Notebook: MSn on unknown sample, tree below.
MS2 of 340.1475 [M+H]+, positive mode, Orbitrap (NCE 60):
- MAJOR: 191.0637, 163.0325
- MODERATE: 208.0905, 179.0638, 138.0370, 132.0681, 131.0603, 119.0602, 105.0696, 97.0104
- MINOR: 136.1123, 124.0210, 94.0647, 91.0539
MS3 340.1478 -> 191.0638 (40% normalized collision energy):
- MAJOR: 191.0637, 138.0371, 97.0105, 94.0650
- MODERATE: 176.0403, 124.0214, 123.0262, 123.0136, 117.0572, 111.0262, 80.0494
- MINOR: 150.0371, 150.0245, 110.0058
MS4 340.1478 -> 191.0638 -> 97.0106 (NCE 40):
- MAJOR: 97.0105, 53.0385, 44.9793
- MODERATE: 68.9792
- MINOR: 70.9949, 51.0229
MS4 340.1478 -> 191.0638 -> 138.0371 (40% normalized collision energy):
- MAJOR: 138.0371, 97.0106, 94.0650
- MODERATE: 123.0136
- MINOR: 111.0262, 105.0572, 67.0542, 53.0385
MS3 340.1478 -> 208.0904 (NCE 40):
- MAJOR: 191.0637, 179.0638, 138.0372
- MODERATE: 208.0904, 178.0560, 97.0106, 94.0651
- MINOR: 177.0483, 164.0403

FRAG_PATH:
C19H22N3OS+ -(C9H11NO)-> C10H11N2S+ -(C3H3N)-> C7H8NS+
C19H22N3OS+ -(C9H8O)-> C10H14N3S+
1. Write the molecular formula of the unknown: C19H21N3OS
2. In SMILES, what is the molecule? Cn1cc(-c2cccs2)nc1CCNC(=O)CCc1ccccc1
